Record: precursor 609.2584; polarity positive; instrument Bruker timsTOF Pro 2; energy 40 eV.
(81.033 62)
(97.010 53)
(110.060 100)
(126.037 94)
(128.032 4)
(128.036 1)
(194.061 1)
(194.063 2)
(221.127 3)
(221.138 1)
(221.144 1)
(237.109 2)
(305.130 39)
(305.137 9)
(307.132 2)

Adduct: [2M+H]+
Formula: C16H20N2O2S
Groups: urea, furan, thiophene
Smiles: O=C(NC1CCCC1)N(Cc1ccco1)Cc1cccs1
Name: 3-cyclopentyl-1-[(furan-2-yl)methyl]-1-[(thiophen-2-yl)methyl]urea
